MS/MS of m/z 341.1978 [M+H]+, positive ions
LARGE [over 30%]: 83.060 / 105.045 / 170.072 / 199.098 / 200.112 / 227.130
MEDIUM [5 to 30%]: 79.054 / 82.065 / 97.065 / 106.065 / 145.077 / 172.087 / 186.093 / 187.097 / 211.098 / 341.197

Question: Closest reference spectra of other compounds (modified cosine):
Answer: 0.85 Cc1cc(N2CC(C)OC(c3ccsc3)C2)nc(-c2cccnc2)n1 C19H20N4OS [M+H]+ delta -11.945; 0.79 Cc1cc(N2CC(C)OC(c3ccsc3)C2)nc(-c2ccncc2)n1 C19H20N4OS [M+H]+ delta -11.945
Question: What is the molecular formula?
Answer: C19H24N4O2
Question: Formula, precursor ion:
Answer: C19H25N4O2+
Question: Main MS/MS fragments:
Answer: 227.130 C13H15N4+; 199.098 C11H11N4+; 172.087 C10H10N3+; 170.072 C10H8N3+; 105.045 C6H5N2+
Question: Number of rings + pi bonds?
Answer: 10
Question: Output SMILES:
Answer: Cc1cc(N2CC(C)OC3(CCCOC3)C2)nc(-c2cccnc2)n1
Question: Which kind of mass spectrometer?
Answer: Bruker timsTOF Pro 2
Question: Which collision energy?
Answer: 60 eV
Question: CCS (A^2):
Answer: 185.9
